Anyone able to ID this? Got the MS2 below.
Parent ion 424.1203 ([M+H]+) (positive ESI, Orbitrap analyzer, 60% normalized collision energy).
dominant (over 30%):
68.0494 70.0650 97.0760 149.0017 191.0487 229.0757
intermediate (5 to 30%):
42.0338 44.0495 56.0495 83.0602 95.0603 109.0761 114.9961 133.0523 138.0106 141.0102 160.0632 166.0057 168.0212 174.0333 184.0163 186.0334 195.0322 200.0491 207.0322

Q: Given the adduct [M+H]+, what is the neutral mass? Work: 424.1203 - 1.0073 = 423.1130 Da.
5 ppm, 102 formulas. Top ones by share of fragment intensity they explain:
C17H22N5O4PS 0.0 ppm, 100%
C18H22ClN5O3S -0.4 ppm, 100%
C11H21F4N7O2S2 -1.0 ppm, 95%
C16H18FN7O4S +1.2 ppm, 98%
C13H19F2N7O5S -1.5 ppm, 98%
Coverage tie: C18H22ClN5O3S and C17H22N5O4PS. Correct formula C18H22ClN5O3S, mass error -0.4 ppm, RDBE 10.
Fragment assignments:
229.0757 C8H13N4O2S+, loss of C10H10ClNO
168.0212 C8H7ClNO+, loss of C10H16N4O2S
97.0760 C5H9N2+, loss of C13H14ClN3O3S
70.0650 C4H8N+, loss of C14H15ClN4O3S
68.0494 C4H6N+, loss of C14H17ClN4O3S
44.0495 C2H6N+, loss of C16H17ClN4O3S
42.0338 C2H4N+, loss of C16H19ClN4O3S
Hence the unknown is CC(C)n1cnc(S(=O)(=O)N(C)C2CN(Cc3noc4ccc(Cl)cc34)C2)c1, corresponding to C18H22ClN5O3S.
